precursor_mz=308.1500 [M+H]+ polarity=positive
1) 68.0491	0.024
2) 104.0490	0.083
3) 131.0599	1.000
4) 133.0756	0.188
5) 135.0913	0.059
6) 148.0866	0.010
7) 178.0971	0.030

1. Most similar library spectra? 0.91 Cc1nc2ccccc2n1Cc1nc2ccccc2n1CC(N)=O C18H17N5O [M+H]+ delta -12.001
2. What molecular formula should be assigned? C17H17N5O
3. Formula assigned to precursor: C17H18N5O+
4. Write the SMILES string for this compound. Cc1cc(C(=O)NCc2nc3ccccc3[nH]2)nc(C2CC2)n1
5. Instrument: Orbitrap ID-X
6. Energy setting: NCE 60
